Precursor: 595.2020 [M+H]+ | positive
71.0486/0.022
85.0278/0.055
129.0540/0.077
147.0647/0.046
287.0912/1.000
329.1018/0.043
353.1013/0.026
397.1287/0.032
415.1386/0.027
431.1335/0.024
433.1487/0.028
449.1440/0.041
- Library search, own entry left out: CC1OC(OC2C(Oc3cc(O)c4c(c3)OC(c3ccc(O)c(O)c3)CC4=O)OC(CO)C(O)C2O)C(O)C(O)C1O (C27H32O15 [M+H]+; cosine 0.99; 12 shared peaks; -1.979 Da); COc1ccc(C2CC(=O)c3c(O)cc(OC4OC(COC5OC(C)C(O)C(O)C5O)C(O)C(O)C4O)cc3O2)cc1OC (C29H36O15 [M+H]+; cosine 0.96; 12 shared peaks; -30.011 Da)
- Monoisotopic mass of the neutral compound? 594.1949
- Formula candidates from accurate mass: C28H34O14 (-0.2 ppm), C31H41ClFO2PS2 (-1.8 ppm), C31H33ClFN4O3P (-2.6 ppm), C20H32F2N10O5S2 (-3.3 ppm); 392 CHNOPSFCl formulas within 5 ppm
- Best-fit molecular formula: C28H34O14
- What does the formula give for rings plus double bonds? 12
- Predicted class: Phenylpropanoids and polyketides / Flavonoids
- Identify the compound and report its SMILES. COc1ccc(C2CC(=O)c3c(O)cc(OC4OC(CO)C(O)C(O)C4OC4OC(C)C(O)C(O)C4O)cc3O2)cc1
- Name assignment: Poncirin
- Which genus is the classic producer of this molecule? Citrus
- MS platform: Orbitrap ID-X
- Which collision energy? 15% (normalized)
